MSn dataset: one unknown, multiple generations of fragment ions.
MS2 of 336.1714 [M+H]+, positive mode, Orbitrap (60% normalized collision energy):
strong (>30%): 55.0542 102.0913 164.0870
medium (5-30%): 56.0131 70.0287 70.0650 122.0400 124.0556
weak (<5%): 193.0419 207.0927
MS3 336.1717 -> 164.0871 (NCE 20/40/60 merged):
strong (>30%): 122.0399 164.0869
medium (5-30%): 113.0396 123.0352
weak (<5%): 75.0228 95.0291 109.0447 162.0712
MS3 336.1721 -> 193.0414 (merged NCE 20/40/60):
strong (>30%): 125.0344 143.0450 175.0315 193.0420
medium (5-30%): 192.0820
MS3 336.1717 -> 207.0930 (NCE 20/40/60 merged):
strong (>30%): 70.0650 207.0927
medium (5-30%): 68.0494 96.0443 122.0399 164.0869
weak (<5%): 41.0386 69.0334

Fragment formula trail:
C17H23FN3O3+ -(C7H12N2O3)-> C10H11FN+
C17H23FN3O3+ -(C8H17NO)-> C9H6FN2O2+
C17H23FN3O3+ -(C6H11NO2)-> C11H12FN2O+
Molecular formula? C17H22FN3O3
Resolved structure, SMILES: Fc1ccccc1N1CCCC(NC(=O)N2CCCOCC2)C1=O
